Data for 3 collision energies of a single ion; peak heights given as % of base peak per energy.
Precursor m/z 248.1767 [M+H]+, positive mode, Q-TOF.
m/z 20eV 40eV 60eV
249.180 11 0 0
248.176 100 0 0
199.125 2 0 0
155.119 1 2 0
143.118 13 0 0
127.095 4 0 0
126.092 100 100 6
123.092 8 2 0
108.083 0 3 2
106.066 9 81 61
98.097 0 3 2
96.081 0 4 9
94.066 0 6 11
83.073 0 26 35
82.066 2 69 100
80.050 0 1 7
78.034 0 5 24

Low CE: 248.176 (C14H22N3O+) most intense. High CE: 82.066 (C5H8N+) most intense.
Fragment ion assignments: 143.118 C7H15N2O+, 126.092 C7H12NO+, 106.066 C7H8N+, 94.066 C6H8N+, 83.073 C5H9N+, 82.066 C5H8N+, 78.034 C5H4N+. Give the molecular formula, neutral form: C14H21N3O. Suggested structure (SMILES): CN1CCC(CC(=O)NCCc2ccccn2)C1.
